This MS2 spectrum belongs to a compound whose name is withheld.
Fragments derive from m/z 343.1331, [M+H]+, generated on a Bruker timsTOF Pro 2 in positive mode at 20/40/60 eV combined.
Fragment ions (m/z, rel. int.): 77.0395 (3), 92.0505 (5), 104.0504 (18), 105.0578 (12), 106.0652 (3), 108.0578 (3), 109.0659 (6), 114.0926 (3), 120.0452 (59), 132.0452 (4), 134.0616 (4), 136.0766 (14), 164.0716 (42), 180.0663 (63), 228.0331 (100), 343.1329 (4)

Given [M+H]+, one obtains M = 343.1331 - 1.0073 = 342.1258 Da.
Of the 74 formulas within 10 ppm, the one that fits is C15H22N2O5S (+2.6 ppm, RDBE 6).
Fragment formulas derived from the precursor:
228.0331 C9H10NO4S+, loss of C6H13NO
164.0716 C9H10NO2+, loss of C6H13NO3S
136.0766 C8H10NO+, loss of C7H13NO4S
134.0616 C8H8NO+, loss of C7H15NO4S
132.0452 C8H6NO+, loss of C7H17NO4S
120.0452 C7H6NO+, loss of C8H17NO4S
105.0578 C7H7N+, loss of C8H16NO5S
104.0504 C7H6N+, loss of C8H17NO5S
92.0505 C6H6N+, loss of C9H17NO5S
Explained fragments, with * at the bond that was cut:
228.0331 *S(=O)(=O)c1ccc(NCC(=O)OC)cc1
164.0716 *c1ccc(NCC(=O)OC)cc1
136.0766 *C(=O)CNc1ccc(*)cc1
134.0616 *C(=O)CNc1ccc(*)cc1
The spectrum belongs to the C15H22N2O5S compound COC(=O)CNc1ccc(S(=O)(=O)N2CC(C)OC(C)C2)cc1.
